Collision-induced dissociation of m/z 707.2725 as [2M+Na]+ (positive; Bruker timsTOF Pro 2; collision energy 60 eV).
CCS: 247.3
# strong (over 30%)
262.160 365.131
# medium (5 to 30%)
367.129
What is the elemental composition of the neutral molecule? C16H23FN2O3S.
